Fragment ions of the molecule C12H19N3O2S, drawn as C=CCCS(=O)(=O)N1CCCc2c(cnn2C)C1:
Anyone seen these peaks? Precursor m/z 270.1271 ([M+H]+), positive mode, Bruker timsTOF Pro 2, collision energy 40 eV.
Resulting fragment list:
[81.046, 6] "C4H5N2+"; [93.059, 6]; [94.066, 10] "C6H8N+"; [95.061, 13] "C5H7N2+"; [96.082, 10]; [107.062, 13] "C6H7N2+"; [108.069, 6] "C6H8N2+"; [108.082, 7] "C7H10N+"; [109.077, 54] "C6H9N2+"; [119.061, 14] "C7H7N2+"; [121.064, 6]; [121.077, 31] "C7H9N2+"; [122.072, 35] "C6H8N3+"; [122.084, 16] "C7H10N2+"; [123.093, 66] "C7H11N2+"; [133.077, 15] "C8H9N2+"; [135.093, 15] "C8H11N2+"; [136.088, 84] "C7H10N3+"; [150.103, 100] "C8H12N3+"; [152.118, 7] "C8H14N3+"
Ion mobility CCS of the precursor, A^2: 161.6
